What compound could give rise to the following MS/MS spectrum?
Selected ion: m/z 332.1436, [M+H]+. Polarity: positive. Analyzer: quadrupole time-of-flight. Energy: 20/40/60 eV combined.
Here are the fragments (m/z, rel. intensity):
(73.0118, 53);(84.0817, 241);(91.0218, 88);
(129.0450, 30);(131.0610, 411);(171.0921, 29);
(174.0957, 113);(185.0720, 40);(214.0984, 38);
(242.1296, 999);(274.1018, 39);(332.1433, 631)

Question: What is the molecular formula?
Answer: C17H21N3O2S
Question: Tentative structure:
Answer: c1(C#N)ccc(N2CCC(N3CC(C)S(=O)C(C)C3)C2=O)cc1
